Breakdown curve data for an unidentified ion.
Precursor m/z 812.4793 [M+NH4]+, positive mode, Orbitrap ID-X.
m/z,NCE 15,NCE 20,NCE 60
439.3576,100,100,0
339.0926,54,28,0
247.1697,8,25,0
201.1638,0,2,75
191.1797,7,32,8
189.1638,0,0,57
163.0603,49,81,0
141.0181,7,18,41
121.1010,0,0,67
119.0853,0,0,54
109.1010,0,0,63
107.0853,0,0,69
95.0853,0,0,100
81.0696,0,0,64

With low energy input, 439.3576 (C30H47O2+) is the prominent product ion; with high energy input, 95.0853 (C7H11+) is.
Q: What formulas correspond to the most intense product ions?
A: 439.3576 C30H47O2+, 339.0926 C12H19O11+, 247.1697 C16H23O2+, 201.1638 C15H21+, 191.1797 C14H23+, 189.1638 C14H21+, 163.0603 C6H11O5+, 141.0181 C6H5O4+
Q: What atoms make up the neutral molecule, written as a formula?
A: C42H66O14
Q: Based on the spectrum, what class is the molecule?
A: Lipids and lipid-like molecules > Prenol lipids > Terpene glycosides
Q: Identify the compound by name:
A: Calenduloside G
Q: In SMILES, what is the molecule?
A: CC1(C)CCC2(C(=O)O)CCC3(C)C(=CCC4C5(C)CCC(OC6OC(C(=O)O)C(O)C(OC7OC(CO)C(O)C(O)C7O)C6O)C(C)(C)C5CCC43C)C2C1
